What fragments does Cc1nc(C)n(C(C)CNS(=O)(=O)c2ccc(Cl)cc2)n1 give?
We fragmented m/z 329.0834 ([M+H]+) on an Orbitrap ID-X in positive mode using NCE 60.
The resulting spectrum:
98.0708   999
139.0054   495
129.0098   205
174.9614   119
57.0444   30
